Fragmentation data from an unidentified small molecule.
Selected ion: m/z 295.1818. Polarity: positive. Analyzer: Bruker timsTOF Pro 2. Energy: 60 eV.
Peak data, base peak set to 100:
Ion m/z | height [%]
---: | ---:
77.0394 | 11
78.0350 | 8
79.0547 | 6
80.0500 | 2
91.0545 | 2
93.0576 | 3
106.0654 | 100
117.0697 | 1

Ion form [M+H]+; neutral M computed as 295.1818 - 1.0073 = 294.1745.
Of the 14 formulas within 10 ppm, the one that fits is C19H22N2O (+4.5 ppm, RDBE 10).
Fragment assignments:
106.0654 C7H8N+, loss of C12H15NO
93.0576 C6H7N+, loss of C13H16NO
79.0547 C6H7+, loss of C13H16N2O
78.0350 C5H4N+, loss of C14H19NO
77.0394 C6H5+, loss of C13H18N2O; phenyl
So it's O=C(CCc1ccncc1)N1CCC(Cc2ccccc2)C1, which fits C19H22N2O.
